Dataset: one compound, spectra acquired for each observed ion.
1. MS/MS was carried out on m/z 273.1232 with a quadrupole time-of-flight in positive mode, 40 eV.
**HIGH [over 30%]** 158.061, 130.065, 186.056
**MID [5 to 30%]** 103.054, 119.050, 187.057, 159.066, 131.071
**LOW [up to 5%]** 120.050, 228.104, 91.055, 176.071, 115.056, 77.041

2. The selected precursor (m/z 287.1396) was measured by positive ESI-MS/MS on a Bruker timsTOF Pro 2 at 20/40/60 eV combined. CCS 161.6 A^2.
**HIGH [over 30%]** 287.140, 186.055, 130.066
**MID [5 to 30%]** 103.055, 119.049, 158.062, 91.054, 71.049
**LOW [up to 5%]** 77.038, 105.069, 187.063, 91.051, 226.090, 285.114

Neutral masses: 304.1421 from 273.1232 as [M+H-CH3OH]+; 304.1429 from 287.1396 as [M+H-H2O]+.
Top-ranked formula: C16H20N2O4
Top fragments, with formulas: from the [M+H-H2O]+ precursor, 186.055 C11H8NO2+; 158.062 C10H8NO+; 130.066 C9H8N+; 91.054 C7H7+; 71.049 C4H7O+
Structure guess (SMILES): COCC(O)CN(C)C(=O)c1ncoc1-c1ccc(C)cc1
